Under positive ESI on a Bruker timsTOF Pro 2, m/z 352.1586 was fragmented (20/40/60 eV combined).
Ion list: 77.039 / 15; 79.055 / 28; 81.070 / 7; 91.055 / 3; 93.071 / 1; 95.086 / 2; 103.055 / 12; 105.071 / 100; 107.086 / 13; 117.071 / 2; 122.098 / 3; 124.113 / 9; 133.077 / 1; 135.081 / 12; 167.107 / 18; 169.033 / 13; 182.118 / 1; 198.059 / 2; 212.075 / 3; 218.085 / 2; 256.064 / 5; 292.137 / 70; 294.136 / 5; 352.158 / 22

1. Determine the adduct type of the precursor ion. [M+H]+
2. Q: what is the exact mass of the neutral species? 351.1504
3. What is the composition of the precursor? C18H26NO4S+
4. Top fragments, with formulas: 292.137 C16H22NO2S+, 105.071 C8H9+, 79.055 C6H7+
5. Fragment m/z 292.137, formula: C16H22NO2S+
6. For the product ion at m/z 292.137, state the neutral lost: C2H4O2
7. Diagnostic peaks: 77.039 = phenyl
8. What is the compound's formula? C18H25NO4S
9. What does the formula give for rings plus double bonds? 7
10. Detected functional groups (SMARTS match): ester, methoxy, sulfonamide, benzene ring, pyrrolidine
11. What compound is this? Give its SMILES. COC(=O)C1CC2CCCCC2N1S(=O)(=O)c1cc(C)ccc1C
